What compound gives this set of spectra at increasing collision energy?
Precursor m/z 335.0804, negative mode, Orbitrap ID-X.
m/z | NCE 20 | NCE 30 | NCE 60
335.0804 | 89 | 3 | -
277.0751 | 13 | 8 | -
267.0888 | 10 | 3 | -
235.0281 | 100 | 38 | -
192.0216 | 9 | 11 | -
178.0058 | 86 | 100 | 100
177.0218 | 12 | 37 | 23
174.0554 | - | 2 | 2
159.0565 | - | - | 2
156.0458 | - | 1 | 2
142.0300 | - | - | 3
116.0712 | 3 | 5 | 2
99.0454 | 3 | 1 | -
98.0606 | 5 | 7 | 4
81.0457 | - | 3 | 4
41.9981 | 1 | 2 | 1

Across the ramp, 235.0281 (C11H8ClN2O2-) is the base peak at the low end and 178.0058 (C9H5ClNO-) at the high end.
Adduct	[M-H]-
Fragments	277.0751 C14H14ClN2O2-; 235.0281 C11H8ClN2O2-; 192.0216 C10H7ClNO-; 178.0058 C9H5ClNO-
Formula	C16H17ClN2O4
Smiles	O=C(O)CCCCNC(=O)COc1ccc(Cl)c2cccnc12
